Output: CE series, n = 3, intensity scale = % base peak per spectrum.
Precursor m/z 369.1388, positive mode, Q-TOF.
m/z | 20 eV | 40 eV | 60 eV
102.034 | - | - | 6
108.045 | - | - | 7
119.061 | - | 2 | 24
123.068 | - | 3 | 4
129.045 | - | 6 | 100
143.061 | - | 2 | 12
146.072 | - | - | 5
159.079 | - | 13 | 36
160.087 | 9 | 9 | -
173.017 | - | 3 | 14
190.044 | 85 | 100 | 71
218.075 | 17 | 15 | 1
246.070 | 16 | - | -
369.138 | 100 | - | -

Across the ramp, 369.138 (C19H21N4O2S+) is the base peak at the low end and 129.045 (C8H5N2+) at the high end.
- Which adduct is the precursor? [M+H]+
- Fragmentation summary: 246.070 C12H12N3OS+, 218.075 C11H12N3S+, 190.044 C9H8N3S+, 173.017 C9H5N2S+, 143.061 C9H7N2+, 129.045 C8H5N2+
- Candidate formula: C19H20N4O2S
- Which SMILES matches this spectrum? COc1ccc(NC(=O)C(C)SCc2nc(N)c3ccccc3n2)cc1
